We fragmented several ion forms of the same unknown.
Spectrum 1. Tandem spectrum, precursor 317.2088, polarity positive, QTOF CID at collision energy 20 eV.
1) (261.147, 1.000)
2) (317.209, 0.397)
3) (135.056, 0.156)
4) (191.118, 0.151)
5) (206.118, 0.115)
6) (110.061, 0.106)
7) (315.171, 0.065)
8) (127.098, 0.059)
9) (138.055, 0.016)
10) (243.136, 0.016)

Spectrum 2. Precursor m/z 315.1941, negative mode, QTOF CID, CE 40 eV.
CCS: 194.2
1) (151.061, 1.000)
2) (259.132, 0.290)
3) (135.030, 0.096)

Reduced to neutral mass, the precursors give 316.2015 from 317.2088 as [M+H]+, 316.2014 from 315.1941 as [M-H]-.
Deduce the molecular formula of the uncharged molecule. C16H24N6O
Annotated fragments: from the [M-H]- precursor, 259.132 C12H15N6O-; 151.061 C6H7N4O-; 135.030 C5H3N4O-
SMILES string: CC(C)c1nnc(NC(=O)c2cc(C3CC3)n(C(C)(C)C)n2)[nH]1
